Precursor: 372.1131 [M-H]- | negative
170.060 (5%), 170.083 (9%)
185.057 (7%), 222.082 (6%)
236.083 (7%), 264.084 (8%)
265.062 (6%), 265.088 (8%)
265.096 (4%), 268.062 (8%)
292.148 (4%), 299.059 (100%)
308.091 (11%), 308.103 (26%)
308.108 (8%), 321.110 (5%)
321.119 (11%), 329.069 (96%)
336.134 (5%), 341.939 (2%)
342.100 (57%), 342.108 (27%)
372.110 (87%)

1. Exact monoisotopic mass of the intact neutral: 373.1193
2. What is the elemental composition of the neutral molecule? C19H20ClN3O3
3. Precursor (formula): C19H19ClN3O3-
4. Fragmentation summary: 342.100 C18H17ClN3O2-, 336.134 C19H18N3O3-, 329.069 C17H14ClN2O3-, 308.103 C17H14N3O3-, 299.059 C16H12ClN2O2-, 268.062 C15H11ClN3-, 265.062 C15H9N2O3-, 236.083 C14H10N3O-
5. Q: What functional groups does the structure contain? tertiary amine, benzene ring, pyrimidine, aryl chloride
6. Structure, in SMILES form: CN1CCc2nc(C=Cc3cc(Cl)c4c(c3)OCCCO4)[nH]c(=O)c2C1
7. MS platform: Bruker timsTOF Pro 2
8. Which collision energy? 40 eV
9. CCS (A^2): 202.1
